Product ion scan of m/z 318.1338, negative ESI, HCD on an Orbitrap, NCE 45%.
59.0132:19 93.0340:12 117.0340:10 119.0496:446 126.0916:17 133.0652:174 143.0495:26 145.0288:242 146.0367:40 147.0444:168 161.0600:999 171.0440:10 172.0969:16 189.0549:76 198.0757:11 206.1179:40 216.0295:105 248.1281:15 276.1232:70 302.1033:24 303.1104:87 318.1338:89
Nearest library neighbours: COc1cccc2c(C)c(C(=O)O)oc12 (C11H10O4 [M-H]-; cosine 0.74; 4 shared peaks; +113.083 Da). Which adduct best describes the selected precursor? [M-H]-. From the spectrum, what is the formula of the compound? C17H21NO5. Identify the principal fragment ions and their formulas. 303.1104 C16H17NO5-; 216.0295 C11H6NO4-; 189.0549 C11H9O3-; 161.0600 C10H9O2-; 147.0444 C9H7O2-; 145.0288 C9H5O2-; 133.0652 C9H9O-; 119.0496 C8H7O-. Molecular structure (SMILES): CCOCCCN1C(=O)C(O)=C(C(C)=O)C1c1ccc(O)cc1.
